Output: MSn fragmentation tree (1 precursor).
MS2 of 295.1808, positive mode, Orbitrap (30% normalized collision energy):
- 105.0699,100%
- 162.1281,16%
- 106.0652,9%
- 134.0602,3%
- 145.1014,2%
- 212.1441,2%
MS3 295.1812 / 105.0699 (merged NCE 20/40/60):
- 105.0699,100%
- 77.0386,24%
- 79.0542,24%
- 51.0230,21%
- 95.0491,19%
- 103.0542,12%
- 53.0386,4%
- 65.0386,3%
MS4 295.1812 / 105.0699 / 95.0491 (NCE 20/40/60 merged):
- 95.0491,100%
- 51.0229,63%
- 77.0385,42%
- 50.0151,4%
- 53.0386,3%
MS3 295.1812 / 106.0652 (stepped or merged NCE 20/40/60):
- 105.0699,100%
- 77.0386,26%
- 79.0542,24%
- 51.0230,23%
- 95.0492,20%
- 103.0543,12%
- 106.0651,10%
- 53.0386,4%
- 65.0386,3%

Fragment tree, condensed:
C19H23N2O+, minus C11H14N2O gives C8H9+
C19H23N2O+, minus C12H15NO gives C7H8N+
1. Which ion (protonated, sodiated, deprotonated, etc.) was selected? [M+H]+
2. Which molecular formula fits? C19H22N2O
3. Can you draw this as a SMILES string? Cc1ccccc1CN(C(=O)c1[nH]ccc1C1CC1)C1CC1
